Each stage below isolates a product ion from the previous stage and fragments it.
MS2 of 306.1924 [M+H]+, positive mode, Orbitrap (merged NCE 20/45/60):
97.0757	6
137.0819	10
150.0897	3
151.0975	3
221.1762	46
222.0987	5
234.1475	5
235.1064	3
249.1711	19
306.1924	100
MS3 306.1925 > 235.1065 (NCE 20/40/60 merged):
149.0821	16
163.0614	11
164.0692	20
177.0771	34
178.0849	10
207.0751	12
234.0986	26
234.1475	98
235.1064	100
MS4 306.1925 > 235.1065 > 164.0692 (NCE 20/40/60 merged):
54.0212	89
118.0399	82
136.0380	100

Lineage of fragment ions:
C15H24N5O2+ -(C5H11)-> C10H13N5O2+ -(C3H5NO)-> C7H8N4O+
- Molecular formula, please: C15H23N5O2
- SMILES: CCCCCN1CCCn2c1nc1c2c(=O)n(C)c(=O)n1C
